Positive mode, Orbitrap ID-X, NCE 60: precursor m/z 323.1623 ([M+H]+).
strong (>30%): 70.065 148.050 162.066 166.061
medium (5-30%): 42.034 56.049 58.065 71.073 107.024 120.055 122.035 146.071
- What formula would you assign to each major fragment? 146.071 C8H8N3+, 71.073 C4H9N+, 70.065 C4H8N+, 58.065 C3H8N+, 42.034 C2H4N+
- Assigned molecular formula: C17H18N6O
- Degree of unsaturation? 12
- Which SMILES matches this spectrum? CN1CCN(c2ncncc2-c2nc(-c3ccccc3)no2)CC1
